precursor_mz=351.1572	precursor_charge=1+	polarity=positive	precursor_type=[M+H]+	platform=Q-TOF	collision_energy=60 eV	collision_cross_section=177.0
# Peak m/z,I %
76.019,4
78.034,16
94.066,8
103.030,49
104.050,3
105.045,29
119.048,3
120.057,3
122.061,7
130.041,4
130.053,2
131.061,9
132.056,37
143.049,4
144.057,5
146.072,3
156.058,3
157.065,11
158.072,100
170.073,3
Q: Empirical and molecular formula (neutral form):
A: C18H18N6O2
Q: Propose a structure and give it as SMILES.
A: N#Cc1cccnc1N1CC(N2CC(c3nc(C4CC4)no3)CC2=O)C1
